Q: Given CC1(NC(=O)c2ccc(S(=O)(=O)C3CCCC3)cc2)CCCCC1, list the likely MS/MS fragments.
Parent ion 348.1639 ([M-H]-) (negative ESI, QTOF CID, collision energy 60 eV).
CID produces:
strong (>30%): 76.0329 139.9941
medium (5-30%): 63.9640 133.0337
weak (<5%): 209.0610 209.0663
